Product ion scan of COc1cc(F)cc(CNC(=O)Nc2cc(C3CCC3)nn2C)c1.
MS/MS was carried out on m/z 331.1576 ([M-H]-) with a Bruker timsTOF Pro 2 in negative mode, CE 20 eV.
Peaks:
<Mz>150.1037 331.1577 180.0465 122.0727 152.0520</Mz>
<rel_int>1.00 0.23 0.06 0.05 0.04</rel_int>
CCS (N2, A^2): 184.6
